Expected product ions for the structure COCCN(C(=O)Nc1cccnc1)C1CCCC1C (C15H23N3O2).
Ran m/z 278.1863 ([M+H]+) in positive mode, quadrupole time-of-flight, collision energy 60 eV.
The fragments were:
Abundant:
121.040 [C6H5N2O+]
Less abundant:
78.034 [C5H4N+]; 93.045 [C5H5N2+]
Low abundance:
94.029 [C5H4NO+]
